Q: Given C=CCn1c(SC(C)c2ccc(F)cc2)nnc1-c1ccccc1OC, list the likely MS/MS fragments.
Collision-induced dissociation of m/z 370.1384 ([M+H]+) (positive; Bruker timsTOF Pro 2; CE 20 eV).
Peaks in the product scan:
248.086;999 [C12H14N3OS+]
250.082;50 [C12H13FN3S+]
370.138;67 [C20H21FN3OS+]
